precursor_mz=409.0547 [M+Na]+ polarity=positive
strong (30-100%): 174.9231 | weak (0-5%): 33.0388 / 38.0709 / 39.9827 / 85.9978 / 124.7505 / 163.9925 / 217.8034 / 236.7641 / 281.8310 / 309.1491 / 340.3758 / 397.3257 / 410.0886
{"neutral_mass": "386.0664", "formula": "C16H23BrN2O2S", "groups": "urea; piperidine; thiophene; aryl bromide", "smiles": "O=C(NCc1ccc(Br)s1)N1CCC(C2CCCCO2)CC1", "name": "N-[(5-bromothiophen-2-yl)methyl]-4-(oxan-2-yl)piperidine-1-carboxamide", "instrument": "Bruker timsTOF Pro 2", "collision_energy": "40 eV", "ccs": "174.5"}
